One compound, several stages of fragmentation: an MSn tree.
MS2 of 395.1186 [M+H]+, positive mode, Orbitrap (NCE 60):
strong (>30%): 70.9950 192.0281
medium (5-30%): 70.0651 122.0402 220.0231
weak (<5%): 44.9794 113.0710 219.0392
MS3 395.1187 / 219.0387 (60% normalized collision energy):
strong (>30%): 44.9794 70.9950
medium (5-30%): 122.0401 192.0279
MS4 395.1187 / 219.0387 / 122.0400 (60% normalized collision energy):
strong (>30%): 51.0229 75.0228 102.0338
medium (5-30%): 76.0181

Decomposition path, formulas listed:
C17H20FN4O4S+, minus C6H12N2O4 gives C11H8FN2S+
formula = C17H19FN4O4S
smiles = NC(=O)NCCCC(NC(=O)Cc1csc(-c2ccccc2F)n1)C(=O)O
